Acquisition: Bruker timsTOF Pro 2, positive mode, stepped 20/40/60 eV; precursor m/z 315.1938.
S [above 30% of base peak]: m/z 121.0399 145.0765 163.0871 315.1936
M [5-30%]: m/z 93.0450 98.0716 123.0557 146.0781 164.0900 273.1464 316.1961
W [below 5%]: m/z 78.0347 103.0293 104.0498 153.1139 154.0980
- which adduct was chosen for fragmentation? [M+H]+
- Which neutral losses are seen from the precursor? C3H6 (propene) to 273.1464
- Which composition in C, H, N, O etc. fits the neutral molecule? C16H22N6O
- Propose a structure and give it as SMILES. Cc1nc(C)n(C2CN(C(=O)c3cccnc3NC(C)C)C2)n1
